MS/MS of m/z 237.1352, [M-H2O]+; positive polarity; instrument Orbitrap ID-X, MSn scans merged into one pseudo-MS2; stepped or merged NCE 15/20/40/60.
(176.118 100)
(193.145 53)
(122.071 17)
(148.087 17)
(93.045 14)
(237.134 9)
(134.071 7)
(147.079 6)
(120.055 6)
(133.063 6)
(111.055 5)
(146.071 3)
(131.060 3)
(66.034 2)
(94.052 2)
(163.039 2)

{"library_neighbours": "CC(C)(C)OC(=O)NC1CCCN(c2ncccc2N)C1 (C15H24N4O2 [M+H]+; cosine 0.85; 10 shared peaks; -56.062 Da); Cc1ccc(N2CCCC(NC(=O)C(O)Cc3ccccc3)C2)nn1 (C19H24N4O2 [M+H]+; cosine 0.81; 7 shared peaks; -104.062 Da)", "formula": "C13H21NO4", "smiles": "CC(C)(C)OC(=O)NC1CC2(C1)CC(C(=O)O)C2"}
